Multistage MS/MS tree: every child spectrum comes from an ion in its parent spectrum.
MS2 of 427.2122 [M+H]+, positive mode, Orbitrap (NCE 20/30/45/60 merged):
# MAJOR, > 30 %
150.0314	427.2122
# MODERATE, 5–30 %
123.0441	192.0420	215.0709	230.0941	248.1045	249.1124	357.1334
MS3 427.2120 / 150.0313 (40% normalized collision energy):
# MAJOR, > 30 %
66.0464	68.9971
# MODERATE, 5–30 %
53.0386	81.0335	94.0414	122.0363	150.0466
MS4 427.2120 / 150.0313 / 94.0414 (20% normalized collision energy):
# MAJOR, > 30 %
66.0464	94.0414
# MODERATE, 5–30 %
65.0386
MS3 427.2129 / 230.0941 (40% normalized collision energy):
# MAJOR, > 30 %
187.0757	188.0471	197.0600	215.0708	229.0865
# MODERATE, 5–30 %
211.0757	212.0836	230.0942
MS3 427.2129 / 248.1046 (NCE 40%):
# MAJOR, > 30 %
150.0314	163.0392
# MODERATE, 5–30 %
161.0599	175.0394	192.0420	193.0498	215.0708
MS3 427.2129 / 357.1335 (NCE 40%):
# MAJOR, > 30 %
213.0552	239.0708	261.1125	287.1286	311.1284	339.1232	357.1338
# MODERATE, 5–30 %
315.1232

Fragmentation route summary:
C25H31O6+, minus C17H25O3 gives C8H6O3+, minus C2O2 gives C6H6O+
C25H31O6+, minus C11H17O3 gives C14H14O3+
C25H31O6+, minus C11H15O2 gives C14H16O4+
C25H31O6+, minus C5H10 gives C20H21O6+
1. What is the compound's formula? C25H30O6
2. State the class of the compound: Isocoumarins and derivatives
3. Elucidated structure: CCCCCc1cc2cc(O)cc(Oc3c(O)cc(O)cc3CCCCC)c2c(=O)o1
